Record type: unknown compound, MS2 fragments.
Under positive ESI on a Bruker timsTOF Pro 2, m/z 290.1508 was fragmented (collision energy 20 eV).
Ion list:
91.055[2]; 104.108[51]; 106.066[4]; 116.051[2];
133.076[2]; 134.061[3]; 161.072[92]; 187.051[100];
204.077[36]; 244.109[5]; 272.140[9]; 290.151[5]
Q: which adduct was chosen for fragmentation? [M+H]+. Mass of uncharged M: 289.1426. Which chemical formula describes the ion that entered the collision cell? C15H20N3O3+. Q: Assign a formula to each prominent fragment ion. 272.140 C15H18N3O2+; 244.109 C13H14N3O2+; 204.077 C10H10N3O2+; 187.051 C10H7N2O2+; 161.072 C9H9N2O+; 104.108 C5H14NO+. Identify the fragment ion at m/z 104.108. C5H14NO+. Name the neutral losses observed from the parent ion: H2O (water) to 272.140. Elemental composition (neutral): C15H19N3O3. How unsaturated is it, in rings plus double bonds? 8. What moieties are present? alcohol, urea, benzene ring. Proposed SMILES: CCC(CCO)NC(=O)Nc1cc(-c2ccccc2)on1.
